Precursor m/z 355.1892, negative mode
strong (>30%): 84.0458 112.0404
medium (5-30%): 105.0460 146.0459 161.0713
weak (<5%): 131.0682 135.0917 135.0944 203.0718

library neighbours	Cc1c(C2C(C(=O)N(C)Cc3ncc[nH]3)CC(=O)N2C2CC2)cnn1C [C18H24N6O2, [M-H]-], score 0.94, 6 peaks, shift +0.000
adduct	[M-H]-
candidate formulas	C20H27F3O2 (+0.5 ppm), C18H24N6O2 (+1.1 ppm), C17H34ClFO2S (+3.6 ppm), C23H26F2O (+3.7 ppm), C14H32N2O6S (-4.6 ppm); 49 CHNOPSFCl formulas within 10 ppm
formula	C18H24N6O2
smiles	Cc1c(C2C(C(=O)N(C)Cc3cc[nH]n3)CC(=O)N2C2CC2)cnn1C
instrument	Bruker timsTOF Pro 2
collision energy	60 eV
ccs	182.7
